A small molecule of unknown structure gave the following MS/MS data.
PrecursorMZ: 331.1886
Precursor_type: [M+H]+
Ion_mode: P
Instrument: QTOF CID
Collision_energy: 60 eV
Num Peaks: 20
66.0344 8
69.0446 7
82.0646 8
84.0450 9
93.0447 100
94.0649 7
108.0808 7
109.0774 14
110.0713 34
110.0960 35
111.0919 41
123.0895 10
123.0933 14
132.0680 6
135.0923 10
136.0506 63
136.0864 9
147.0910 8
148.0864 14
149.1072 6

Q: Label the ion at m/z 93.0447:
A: C5H5N2+
Q: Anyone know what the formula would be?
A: C16H22N6O2
Q: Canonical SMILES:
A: C1CC(NC(=O)Nc2ccnc(C)n2)C(c2c(C)nn(C)c2C)O1
